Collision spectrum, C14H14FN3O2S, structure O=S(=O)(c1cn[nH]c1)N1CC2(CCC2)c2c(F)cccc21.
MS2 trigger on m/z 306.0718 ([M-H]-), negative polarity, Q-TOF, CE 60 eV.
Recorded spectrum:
{"peaks": [[66.023, 1000], [82.018, 496], [129.985, 382, "C3H2N2O2S-"]]}
Collision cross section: 165.0
